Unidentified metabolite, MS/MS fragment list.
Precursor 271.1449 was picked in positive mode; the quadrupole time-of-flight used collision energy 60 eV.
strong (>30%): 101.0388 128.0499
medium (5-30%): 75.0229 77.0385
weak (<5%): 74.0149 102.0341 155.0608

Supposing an [M+H]+ ion, M works out to 271.1449 - 1.0073 = 270.1376 Da.
The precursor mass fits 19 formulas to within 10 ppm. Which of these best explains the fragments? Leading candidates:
C9H18N8S +0.4 ppm, 35%
C7H20FN6O2P +2.5 ppm, 86%
C16H18N2O2 +2.9 ppm, 100%
C9H15FN8O +8.7 ppm, 37%
We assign C16H18N2O2, which fits the MS/MS peaks best (+2.9 ppm; RDBE = 9).
Key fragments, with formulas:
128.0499 C9H6N+, loss of C7H13NO2
77.0385 C6H5+, loss of C10H14N2O2; phenyl
Answer: C16H18N2O2, CC1COCC(C)N1C(=O)c1nccc2ccccc12
